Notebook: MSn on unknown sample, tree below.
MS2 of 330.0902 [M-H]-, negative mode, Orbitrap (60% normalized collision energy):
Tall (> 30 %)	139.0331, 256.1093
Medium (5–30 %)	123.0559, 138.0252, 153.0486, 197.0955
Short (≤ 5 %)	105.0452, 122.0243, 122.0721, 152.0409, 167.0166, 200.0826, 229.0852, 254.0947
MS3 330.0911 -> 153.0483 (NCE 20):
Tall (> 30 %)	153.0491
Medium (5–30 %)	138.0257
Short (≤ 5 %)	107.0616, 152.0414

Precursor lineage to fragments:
C16H16N3O3S- -(C9H7NO3)-> C7H9N2S-
1. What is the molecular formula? C16H17N3O3S
2. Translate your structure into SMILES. COC(=O)c1cccc(NC(=O)CSc2cc(C)nc(C)n2)c1
